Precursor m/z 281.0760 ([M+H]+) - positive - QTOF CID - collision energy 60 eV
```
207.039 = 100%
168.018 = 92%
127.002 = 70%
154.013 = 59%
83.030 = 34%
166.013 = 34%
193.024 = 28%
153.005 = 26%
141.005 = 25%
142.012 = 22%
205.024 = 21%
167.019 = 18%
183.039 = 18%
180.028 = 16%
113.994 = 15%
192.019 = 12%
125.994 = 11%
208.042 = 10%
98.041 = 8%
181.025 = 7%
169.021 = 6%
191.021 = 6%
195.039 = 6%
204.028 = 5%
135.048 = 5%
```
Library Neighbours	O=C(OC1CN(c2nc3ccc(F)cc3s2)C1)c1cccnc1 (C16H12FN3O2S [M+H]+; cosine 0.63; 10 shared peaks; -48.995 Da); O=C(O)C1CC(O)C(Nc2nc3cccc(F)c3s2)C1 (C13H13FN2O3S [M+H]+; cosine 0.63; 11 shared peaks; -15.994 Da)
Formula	C13H13FN2O2S
Fragments	207.039 C10H8FN2S+; 205.024 C10H6FN2S+; 193.024 C9H6FN2S+; 183.039 C8H8FN2S+; 180.028 C9H7FNS+; 166.013 C8H5FNS+; 154.013 C7H5FNS+; 153.005 C7H4FNS+
Groups	carboxylic acid, benzene ring, thiazole, aryl fluoride
Name	(1s,3s)-3-[(7-fluoro-1,3-benzothiazol-2-yl)(methyl)amino]cyclobutane-1-carboxylic acid
Smiles	CN(c1nc2cccc(F)c2s1)C1CC(C(=O)O)C1
